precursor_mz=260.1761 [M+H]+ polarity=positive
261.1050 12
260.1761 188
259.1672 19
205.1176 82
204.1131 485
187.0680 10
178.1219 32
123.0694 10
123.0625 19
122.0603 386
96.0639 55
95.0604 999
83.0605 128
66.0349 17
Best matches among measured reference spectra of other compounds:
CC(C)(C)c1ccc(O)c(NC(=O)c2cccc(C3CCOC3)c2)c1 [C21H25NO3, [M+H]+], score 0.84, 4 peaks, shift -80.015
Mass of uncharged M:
259.1685
Candidate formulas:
C15H21N3O (+1.4 ppm), C12H22FN3O2 (-3.0 ppm), C14H26ClNO (-5.7 ppm), C10H21F4N3 (+6.4 ppm), C8H18FN9 (+7.3 ppm); 6 CHNOPSFCl formulas within 10 ppm
What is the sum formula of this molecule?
C15H21N3O
What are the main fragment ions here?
204.1131 C11H14N3O+; 122.0603 C7H8NO+; 95.0604 C5H7N2+
Can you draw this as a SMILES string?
CCC(C)Oc1cccc(NCc2cnn(C)c2)c1
Instrument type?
Bruker timsTOF Pro 2
Which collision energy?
20 eV
CCS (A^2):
166.9
